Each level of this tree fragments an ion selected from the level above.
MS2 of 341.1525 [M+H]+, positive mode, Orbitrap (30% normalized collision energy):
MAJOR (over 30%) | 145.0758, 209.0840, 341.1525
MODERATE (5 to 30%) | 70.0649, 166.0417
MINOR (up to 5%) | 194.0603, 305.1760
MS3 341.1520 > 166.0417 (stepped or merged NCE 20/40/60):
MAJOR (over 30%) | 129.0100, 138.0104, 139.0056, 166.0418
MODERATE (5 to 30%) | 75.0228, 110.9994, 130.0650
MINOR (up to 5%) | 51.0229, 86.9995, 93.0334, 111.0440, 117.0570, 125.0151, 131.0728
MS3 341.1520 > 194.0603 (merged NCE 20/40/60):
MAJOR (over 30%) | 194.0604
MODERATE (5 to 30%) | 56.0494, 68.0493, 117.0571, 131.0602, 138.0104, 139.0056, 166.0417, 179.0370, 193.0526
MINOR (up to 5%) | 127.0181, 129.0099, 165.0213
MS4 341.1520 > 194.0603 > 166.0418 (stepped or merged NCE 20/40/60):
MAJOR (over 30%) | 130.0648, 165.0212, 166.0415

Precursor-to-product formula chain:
C19H22ClN4+ -(C10H13N3)-> C9H9ClN+
C19H22ClN4+ -(C9H11N2)-> C10H11ClN2+ -(CH2N)-> C9H9ClN+
Formula	C19H21ClN4
Smiles	Cn1c(CN2CCN(c3cccc(Cl)c3)CC2)nc2ccccc21
